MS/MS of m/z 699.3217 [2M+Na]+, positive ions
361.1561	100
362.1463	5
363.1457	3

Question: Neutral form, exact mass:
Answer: 338.1664
Question: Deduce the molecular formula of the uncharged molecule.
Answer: C17H26N2O3S
Question: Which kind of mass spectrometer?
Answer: Bruker timsTOF Pro 2
Question: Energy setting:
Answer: 20 eV
Question: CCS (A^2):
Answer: 255.9
